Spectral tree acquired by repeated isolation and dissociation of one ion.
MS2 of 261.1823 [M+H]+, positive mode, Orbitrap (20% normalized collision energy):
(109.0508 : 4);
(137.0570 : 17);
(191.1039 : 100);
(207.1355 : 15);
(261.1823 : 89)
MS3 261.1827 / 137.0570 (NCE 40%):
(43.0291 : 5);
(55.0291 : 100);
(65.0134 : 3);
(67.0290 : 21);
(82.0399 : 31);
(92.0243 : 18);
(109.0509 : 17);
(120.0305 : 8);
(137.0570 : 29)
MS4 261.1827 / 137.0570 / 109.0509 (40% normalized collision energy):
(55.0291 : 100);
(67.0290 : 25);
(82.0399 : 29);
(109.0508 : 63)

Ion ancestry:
C13H21N6+, minus C9H16 gives C4H5N6+, minus N2 gives C4H5N4+
1. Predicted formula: C13H20N6
2. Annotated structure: CCC(CC)Nc1ncnc2c1nnn2CC1CC1
